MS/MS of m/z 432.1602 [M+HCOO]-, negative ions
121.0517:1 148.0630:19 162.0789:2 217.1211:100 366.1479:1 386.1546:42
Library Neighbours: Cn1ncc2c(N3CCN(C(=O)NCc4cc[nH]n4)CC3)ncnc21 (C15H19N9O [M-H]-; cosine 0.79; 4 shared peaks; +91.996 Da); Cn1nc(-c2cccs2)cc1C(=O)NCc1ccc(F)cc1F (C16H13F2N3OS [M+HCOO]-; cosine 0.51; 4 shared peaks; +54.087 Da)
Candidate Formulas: C18H19F2N7O (+0.2 ppm), C11H24F2N7O4P (+6.3 ppm), C13H30N3O6PS (+7.0 ppm), C18H24F3N3OS (+7.2 ppm), C19H24F3NO4 (-9.7 ppm); 94 CHNOPSFCl formulas within 10 ppm
Formula: C18H19F2N7O
Fragments: 386.1546 C18H18F2N7O-, 217.1211 C10H13N6-, 148.0630 C6H6N5-
Neutral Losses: CH2O2 (formic acid from the adduct) to 386.1546
Rdbe: 12
Groups: urea; benzene ring; piperazine; pyrazole; pyrimidine; aryl fluoride
Name: N-[(2,4-difluorophenyl)methyl]-4-{1-methyl-1H-pyrazolo[3,4-d]pyrimidin-4-yl}piperazine-1-carboxamide
Smiles: Cn1ncc2c(N3CCN(C(=O)NCc4ccc(F)cc4F)CC3)ncnc21
Instrument: Bruker timsTOF Pro 2
Collision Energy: 20/40/60 eV combined
Ccs: 202.8
